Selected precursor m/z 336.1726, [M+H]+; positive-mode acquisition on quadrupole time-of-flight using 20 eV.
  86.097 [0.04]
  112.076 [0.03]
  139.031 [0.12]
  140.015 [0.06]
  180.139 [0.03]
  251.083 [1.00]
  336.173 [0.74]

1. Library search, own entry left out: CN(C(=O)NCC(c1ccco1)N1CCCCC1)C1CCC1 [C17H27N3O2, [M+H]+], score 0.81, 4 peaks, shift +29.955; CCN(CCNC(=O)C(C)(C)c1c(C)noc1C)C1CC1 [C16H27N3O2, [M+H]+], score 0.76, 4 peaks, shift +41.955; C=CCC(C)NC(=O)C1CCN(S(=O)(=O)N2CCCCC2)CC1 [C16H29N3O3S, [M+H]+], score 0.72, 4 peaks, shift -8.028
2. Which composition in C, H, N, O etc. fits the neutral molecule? C17H22FN3O3
3. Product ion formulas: 251.083 C12H12FN2O3+; 140.015 C6H3FNO2+; 139.031 C6H4FN2O+
4. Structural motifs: amide; pyridine; piperidine; aryl fluoride
5. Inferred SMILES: O=C(NC1CCC(C(=O)N2CCCCC2)C1)c1cc(F)cnc1O
6. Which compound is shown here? 5-fluoro-2-hydroxy-N-[(1S,3R)-3-(piperidine-1-carbonyl)cyclopentyl]pyridine-3-carboxamide
